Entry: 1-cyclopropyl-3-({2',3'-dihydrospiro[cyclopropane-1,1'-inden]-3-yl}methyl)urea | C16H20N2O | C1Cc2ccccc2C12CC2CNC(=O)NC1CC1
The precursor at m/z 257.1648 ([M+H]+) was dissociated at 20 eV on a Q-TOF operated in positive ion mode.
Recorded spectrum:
**Low, ≤ 5 %** 182.0959 [C13H12N+], 155.0853 [C12H11+], 115.0538 [C9H7+]
**Mid, 5–30 %** 257.1659 [C16H21N2O+], 174.1281 [C12H16N+]
**High, > 30 %** 200.1081 [C13H14NO+], 157.1016 [C12H13+], 129.0708 [C10H9+]
CCS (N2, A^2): 156.5
